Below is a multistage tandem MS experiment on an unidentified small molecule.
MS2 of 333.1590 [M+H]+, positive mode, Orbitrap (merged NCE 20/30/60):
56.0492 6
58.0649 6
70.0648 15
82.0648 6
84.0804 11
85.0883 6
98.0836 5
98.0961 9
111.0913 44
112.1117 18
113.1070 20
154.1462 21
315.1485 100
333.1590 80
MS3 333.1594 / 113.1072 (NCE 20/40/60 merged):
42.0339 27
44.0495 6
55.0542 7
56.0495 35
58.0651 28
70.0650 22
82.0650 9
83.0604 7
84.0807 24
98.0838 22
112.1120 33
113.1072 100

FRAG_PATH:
C13H25N4O4S+, minus C7H12N2O4S gives C6H13N2+
Deduce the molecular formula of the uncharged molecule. C13H24N4O4S. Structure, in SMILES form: Cc1onc(N)c1S(=O)(=O)N1CCN(CC(C)(C)O)C(C)C1.
